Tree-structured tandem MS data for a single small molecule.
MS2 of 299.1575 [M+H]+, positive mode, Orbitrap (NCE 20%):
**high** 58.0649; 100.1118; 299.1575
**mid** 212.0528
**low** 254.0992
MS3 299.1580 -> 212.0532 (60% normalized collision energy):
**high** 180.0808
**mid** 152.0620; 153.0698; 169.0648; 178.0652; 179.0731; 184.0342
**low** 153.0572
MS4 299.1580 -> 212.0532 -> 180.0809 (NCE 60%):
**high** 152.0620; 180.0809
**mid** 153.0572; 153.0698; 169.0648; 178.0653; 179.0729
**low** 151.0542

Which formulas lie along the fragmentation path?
C18H23N2S+ -(C5H13N)-> C13H10NS+ -(S)-> C13H10N+
formula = C18H22N2S
smiles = CC(CN(C)C)CN1c2ccccc2Sc2ccccc21
name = trimeprazine
